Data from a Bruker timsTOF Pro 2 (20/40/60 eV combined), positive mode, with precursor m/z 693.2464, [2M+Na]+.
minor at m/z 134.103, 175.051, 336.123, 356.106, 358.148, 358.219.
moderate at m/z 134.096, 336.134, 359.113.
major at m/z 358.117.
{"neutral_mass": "335.1270", "formula": "C19H17N3O3", "precursor_ion": "C38H34N6NaO6+", "fragments": "358.117 C19H17N3NaO3+, 134.096 C9H12N+", "rdbe": "13", "groups": "amide, benzene ring, pyrimidine", "smiles": "n1(CC(=O)N2Cc3ccccc3C2C)c(=O)[nH]c(=O)c2ccccc21", "name": "1-{2-[(1S)-1-methyl-2,3-dihydro-1H-isoindol-2-yl]-2-oxoethyl}-1,2,3,4-tetrahydroquinazoline-2,4-dione"}
